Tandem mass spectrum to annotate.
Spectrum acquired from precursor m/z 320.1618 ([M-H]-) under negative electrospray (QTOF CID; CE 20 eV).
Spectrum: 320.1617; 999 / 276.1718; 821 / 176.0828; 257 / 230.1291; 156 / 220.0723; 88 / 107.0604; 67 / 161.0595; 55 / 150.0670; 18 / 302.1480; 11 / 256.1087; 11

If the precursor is [M-H]-, then M = 320.1618 + 1.0073 = 321.1691 Da.
Of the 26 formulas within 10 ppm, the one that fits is C16H23N3O4 (+0.7 ppm, RDBE 7).
Candidate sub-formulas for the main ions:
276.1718 C15H22N3O2-, loss of carbon dioxide (CO2)
230.1291 C13H16N3O-, loss of C3H6O3
220.0723 C10H10N3O3-, loss of C6H12O
176.0828 C9H10N3O-, loss of C7H12O3
107.0604 C6H7N2-, loss of C10H15NO4
Annotated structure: 1-(5-cyclopropyl-1H-pyrazole-3-amido)-3-ethoxy-2,2-dimethylcyclobutane-1-carboxylic acid (C16H23N3O4), CCOC1CC(NC(=O)c2cc(C3CC3)[nH]n2)(C(=O)O)C1(C)C
